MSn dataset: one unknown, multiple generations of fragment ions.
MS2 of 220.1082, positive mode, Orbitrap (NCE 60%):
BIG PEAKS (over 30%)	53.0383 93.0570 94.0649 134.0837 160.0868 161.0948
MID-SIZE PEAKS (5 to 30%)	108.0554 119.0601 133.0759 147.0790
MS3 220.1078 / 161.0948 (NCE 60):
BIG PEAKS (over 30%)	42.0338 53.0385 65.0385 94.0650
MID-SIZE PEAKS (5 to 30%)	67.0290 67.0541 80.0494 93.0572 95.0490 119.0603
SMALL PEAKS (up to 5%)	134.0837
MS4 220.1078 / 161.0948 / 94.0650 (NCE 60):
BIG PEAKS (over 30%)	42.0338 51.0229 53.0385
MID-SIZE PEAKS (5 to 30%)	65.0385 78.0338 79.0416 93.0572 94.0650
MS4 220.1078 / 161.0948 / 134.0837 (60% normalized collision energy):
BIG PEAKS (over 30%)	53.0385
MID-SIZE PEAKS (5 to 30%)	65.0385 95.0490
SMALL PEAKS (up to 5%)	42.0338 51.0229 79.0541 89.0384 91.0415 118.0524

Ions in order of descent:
C11H14N3O2+, minus C2H3O2 gives C9H11N3+, minus CHN gives C8H10N2+
1. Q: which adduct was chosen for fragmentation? [M+H]+
2. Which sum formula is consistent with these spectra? C11H13N3O2
3. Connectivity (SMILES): Cc1nc2ccnn2c(C)c1CCC(=O)O
4. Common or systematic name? 3-{5,7-dimethylpyrazolo[1,5-a]pyrimidin-6-yl}propanoic acid
